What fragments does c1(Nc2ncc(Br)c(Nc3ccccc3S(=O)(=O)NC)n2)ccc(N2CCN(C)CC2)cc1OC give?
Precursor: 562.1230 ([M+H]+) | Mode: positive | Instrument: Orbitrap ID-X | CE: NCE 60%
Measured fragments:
# m/z  norm. int.  Annotation
56.0494  0.166  C3H6N+
58.0651  0.272  C3H8N+
70.0650  1.000  C4H8N+
71.0728  0.549  C4H9N+
72.0806  0.098  C4H10N+
97.0759  0.078  C5H9N2+
136.0758  0.427  C8H10NO+
148.0758  0.107  C9H10NO+
149.0836  0.236  C9H11NO+
162.0915  0.286  C10H12NO+
191.1181  0.809  C11H15N2O+
206.1416  0.080  C12H18N2O+
286.1094  0.105
302.1047  0.088
314.1045  0.111
357.1829  0.082  C21H21N6+
